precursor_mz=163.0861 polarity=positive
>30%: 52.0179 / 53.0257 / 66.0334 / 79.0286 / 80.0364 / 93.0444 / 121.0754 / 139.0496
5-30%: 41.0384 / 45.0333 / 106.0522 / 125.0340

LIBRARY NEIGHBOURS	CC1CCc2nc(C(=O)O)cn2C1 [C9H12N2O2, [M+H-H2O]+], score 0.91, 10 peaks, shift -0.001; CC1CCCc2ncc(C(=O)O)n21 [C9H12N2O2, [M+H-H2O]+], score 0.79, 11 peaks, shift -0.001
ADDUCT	[M+H-H2O]+
CANDIDATE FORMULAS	C4H13ClN6 (+2.0 ppm), C9H12N2O2 (-2.7 ppm)
FORMULA	C9H12N2O2
FRAGMENTS	121.0754 C7H9N2+; 93.0444 C5H5N2+; 80.0364 C4H4N2+
SMILES	CC1CCCc2nc(C(=O)O)cn21
INSTRUMENT	Orbitrap ID-X
COLLISION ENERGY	60% (normalized)
